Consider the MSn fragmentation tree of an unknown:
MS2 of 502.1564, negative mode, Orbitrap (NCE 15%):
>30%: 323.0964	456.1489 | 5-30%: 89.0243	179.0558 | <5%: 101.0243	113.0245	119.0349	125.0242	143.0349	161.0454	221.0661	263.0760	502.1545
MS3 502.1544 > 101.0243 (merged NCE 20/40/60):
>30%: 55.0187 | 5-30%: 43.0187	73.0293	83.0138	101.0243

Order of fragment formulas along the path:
C21H28NO13- -(C17H23NO10)-> C4H5O3-
ADDUCT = [M+HCOO]-
FORMULA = C20H27NO11
CLASS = Organic oxygen compounds > Organooxygen compounds > Carbohydrates and carbohydrate conjugates
NP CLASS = Amino acids and Peptides; Amino acid glycosides; Cyanogenic glycosides
SMILES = N#CC(OC1OC(COC2OC(CO)C(O)C(O)C2O)C(O)C(O)C1O)c1ccccc1
